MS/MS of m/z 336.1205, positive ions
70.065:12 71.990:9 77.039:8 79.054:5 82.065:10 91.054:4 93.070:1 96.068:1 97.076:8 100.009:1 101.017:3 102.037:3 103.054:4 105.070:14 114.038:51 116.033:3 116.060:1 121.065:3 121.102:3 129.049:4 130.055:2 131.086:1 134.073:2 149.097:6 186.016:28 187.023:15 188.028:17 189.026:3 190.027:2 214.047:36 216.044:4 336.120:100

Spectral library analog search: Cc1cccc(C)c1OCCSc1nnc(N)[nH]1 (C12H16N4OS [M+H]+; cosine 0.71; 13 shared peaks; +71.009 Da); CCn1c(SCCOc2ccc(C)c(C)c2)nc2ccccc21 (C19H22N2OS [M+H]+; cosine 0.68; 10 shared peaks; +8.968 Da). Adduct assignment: [M+H]+. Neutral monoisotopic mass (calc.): 335.1126. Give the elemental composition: C16H21N3OS2. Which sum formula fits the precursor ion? C16H22N3OS2+. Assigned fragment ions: 214.047 C8H12N3S2+; 186.016 C6H8N3S2+; 105.070 C8H9+; 77.039 C6H5+; 70.065 C4H8N+. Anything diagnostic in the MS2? 77.039 = phenyl; 70.065 = pyrrolinium (proline/pyrrolidine immonium). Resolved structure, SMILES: Cc1ccc(C)c(OCCSc2nnc(N3CCCC3)s2)c1. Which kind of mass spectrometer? Bruker timsTOF Pro 2. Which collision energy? 20/40/60 eV combined. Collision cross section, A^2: 182.0.
